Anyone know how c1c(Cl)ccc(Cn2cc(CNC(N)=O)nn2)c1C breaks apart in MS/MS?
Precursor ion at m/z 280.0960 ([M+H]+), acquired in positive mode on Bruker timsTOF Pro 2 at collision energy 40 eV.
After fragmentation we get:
INTENSE (>30%): 139.0316 [C8H8Cl+] | MODERATE (5-30%): 104.0622 [C8H8+], 103.0547 [C8H7+] | FAINT (<5%): 192.0570, 191.0503, 157.0892, 156.0812, 77.0396 [C6H5+]
CCS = 166.2
